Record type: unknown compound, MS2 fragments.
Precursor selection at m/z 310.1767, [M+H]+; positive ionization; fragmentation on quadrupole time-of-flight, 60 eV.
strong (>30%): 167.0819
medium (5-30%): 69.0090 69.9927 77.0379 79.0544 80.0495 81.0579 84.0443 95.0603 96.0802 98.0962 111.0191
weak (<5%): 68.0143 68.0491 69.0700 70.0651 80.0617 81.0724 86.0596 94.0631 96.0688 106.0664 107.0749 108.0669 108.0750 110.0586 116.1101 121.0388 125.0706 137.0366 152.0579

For [M+H]+ the neutral molecule weighs 310.1767 - 1.0073 = 309.1694.
10 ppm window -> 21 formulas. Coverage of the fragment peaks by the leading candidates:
C15H23N3O4 +1.8 ppm, 96%
C13H28NO5P -3.5 ppm, 65%
C9H24N7O3P +5.2 ppm, 56%
C13H20FN7O -6.2 ppm, 84%
C10H21F2N7O2 -9.9 ppm, 56%
The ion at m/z 69.9927 discriminates the candidates: C15H23N3O4 gives C2NO2+, while C13H20FN7O offers no subformula.
best_formula=C15H23N3O4 ppm_error=+1.8 rdbe=6
Reading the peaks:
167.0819 C8H11N2O2+, loss of C7H13NO2
111.0191 C4H3N2O2+, loss of C11H21NO2
98.0962 C6H12N+, loss of C9H12N2O4
84.0443 C4H6NO+, loss of C11H18N2O3
81.0579 C5H7N+, loss of C10H17N2O4
80.0495 C5H6N+, loss of C10H18N2O4
79.0544 C6H7+, loss of C9H17N3O4
69.9927 C2NO2+, loss of C13H24N2O2
69.0090 C2HN2O+, loss of C13H23NO3
Fragments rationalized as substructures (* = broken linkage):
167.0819 *C(=O)Nc1cc(C(C)(C)C)on1
111.0191 *C(=O)Nc1cc(*)on1
69.9927 *NC(=O)C(*)=O
Solution: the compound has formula C15H23N3O4 and SMILES CC1CN(C(=O)C(=O)Nc2cc(C(C)(C)C)on2)CC(C)O1.
